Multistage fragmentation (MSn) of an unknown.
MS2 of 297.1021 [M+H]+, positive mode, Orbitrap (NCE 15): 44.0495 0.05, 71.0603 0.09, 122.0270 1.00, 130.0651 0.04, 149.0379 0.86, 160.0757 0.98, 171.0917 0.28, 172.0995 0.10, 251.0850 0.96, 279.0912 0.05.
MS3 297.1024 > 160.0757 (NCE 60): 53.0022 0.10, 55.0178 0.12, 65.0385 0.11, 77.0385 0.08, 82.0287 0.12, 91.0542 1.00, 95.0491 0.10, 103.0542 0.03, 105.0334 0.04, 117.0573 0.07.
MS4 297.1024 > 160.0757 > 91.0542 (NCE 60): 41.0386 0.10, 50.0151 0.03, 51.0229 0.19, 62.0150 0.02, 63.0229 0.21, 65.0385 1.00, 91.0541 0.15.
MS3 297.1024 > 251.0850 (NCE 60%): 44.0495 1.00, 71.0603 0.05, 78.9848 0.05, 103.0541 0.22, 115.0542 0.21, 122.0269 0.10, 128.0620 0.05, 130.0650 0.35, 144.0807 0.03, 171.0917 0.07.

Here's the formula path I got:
C12H17N4O3S+ -(H2N2O)-> C12H15N2O2S+
Which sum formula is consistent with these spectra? C12H16N4O3S. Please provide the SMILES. CS(=O)(=O)NCCn1cc(C(O)c2ccccc2)nn1.
